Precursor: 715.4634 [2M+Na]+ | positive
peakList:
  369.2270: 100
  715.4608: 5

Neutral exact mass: 346.2369
MolecularFormula: C19H30N4O2
Which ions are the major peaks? 369.2270 C19H30N4NaO2+
MS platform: Bruker timsTOF Pro 2
Energy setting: 20 eV
CCS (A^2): 260.1
